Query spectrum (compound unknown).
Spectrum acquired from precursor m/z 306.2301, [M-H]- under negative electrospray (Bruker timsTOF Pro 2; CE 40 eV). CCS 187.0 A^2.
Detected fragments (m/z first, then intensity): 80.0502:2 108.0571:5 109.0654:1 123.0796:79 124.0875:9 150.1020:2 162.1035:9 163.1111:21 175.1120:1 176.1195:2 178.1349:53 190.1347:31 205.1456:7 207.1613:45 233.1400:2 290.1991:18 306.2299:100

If [M-H]- is correct, the neutral compound is 306.2301 + 1.0073 = 307.2374 Da.
Candidates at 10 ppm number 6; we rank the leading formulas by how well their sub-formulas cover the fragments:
C16H29N5O +0.5 ppm, 100%
C16H34FNOS +9.3 ppm, 26%
C15H33NO5 +4.9 ppm, 25%
m/z 150.1020 cannot arise from C16H34FNOS, but from C16H29N5O it is readily C8H12N3-.
Chosen: C16H29N5O. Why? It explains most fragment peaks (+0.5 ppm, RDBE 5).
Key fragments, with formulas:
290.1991 C15H24N5O-, loss of CH4
207.1613 C11H19N4-, loss of C5H9NO
205.1456 C11H17N4-, loss of C5H11NO
190.1347 C11H16N3-, loss of C5H12N2O
178.1349 C10H16N3-, loss of C6H12N2O
162.1035 C9H12N3-, loss of C7H16N2O
124.0875 C6H10N3-, loss of C10H18N2O
These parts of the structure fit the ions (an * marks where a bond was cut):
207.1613 *N1CCC(Cc2n[nH]c(C(C)C)n2)CC1
205.1456 *N1CCC(Cc2n[nH]c(C(C)C)n2)CC1
190.1347 *CCC(CC*)Cc1n[nH]c(C(C)C)n1
124.0875 *Cc1n[nH]c(C(C)C)n1
Structure: CC(C)c1nc(CC2CCN(C(=O)N(C)C(C)C)CC2)n[nH]1 (C16H29N5O).
